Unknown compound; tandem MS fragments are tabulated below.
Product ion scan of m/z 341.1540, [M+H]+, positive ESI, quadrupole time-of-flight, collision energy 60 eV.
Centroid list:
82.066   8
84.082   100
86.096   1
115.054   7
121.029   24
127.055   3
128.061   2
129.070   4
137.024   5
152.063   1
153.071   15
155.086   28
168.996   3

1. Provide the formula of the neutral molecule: C16H24N2O4S
2. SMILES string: c12ccc(S(=O)(=O)NC3CCN(C(C)(C)C)CC3)cc1OCO2
3. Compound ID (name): N-(1-tert-butylpiperidin-4-yl)-1,3-dioxaindane-5-sulfonamide
